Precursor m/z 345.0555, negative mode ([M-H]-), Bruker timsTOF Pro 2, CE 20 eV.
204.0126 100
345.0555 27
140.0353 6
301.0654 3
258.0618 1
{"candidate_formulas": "C16H14N2O5S (+1.3 ppm), C19H13F3OS (-3.3 ppm), C16H14F4O2S (-6.6 ppm); 121 CHNOPSFCl formulas within 10 ppm", "formula": "C16H14N2O5S", "smiles": "O=C(NC(C(=O)O)C1CC1)c1cnc(-c2ccc3c(c2)OCO3)s1"}
